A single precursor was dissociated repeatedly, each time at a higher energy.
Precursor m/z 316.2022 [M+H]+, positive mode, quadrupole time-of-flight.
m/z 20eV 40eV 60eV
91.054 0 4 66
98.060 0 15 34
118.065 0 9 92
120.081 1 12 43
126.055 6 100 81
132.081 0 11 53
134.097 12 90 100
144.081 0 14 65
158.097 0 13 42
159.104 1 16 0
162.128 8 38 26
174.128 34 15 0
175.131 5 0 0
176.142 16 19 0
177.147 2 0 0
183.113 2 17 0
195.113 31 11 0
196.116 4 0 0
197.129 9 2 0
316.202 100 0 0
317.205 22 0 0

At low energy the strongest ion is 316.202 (C18H26N3O2+), but at high energy 134.097 (C9H12N+) outgrows it.
1. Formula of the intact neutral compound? C18H25N3O2
2. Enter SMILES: CCC1CN(C)c2ccccc2CN1CCN1C(=O)CCC1=O
